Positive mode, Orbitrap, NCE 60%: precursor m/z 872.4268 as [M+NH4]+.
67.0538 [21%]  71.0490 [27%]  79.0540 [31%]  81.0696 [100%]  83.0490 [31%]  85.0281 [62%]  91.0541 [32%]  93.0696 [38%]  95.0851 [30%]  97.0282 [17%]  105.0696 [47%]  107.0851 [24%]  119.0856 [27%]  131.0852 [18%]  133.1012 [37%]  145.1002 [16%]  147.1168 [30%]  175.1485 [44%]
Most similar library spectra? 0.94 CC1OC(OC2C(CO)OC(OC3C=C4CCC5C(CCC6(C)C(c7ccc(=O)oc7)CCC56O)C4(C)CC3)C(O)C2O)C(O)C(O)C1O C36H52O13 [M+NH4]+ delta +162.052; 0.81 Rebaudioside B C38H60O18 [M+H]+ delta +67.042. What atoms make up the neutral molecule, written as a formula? C42H62O18. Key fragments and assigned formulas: 175.1485 C13H19+, 105.0696 C8H9+, 93.0696 C7H9+, 85.0281 C4H5O2+, 81.0696 C6H9+. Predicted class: Steroid lactones. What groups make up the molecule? alcohol; glycoside; steroid-type tetracycle. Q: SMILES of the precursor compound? CC1OC(OC2C(OC3C(O)C(CO)OC(OC4C=C5CCC6C(CCC7(C)C(c8ccc(=O)oc8)CCC67O)C5(C)CC4)C3O)OC(CO)C(O)C2O)C(O)C(O)C1O.
